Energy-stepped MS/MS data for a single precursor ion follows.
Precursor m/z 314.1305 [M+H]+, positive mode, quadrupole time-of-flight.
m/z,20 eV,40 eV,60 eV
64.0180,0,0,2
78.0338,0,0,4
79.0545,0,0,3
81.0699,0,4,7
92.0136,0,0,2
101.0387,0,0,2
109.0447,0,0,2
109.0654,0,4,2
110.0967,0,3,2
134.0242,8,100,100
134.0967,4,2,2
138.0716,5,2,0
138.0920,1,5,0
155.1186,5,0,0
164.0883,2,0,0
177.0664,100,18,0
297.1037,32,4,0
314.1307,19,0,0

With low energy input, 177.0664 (C9H9N2O2+) is the prominent product ion; with high energy input, 134.0242 (C7H4NO2+) is.
{"formula": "C17H16FN3O2", "smiles": "Cc1oc(C#N)cc1C(=O)N1CCNC(c2cccc(F)c2)C1"}
